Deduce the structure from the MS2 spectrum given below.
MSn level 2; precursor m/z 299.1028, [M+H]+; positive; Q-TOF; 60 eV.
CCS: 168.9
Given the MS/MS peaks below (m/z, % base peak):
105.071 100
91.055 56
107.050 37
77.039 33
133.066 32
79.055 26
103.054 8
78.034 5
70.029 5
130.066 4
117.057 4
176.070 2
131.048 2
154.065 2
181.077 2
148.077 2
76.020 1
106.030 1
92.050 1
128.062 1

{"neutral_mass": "298.0954", "precursor_ion": "C16H15N2O4+", "fragments": "133.066 C9H9O+, 107.050 C7H7O+, 105.071 C8H9+, 91.055 C7H7+, 77.039 C6H5+", "diagnostic_ions": "91.055 = benzyl/tropylium, 77.039 = phenyl", "formula": "C16H14N2O4", "rdbe": "11", "groups": "carboxylic acid; amide; benzene ring; pyridine", "smiles": "O=C(O)c1ccc(C(=O)N2CCOc3ccccc3C2)cn1"}
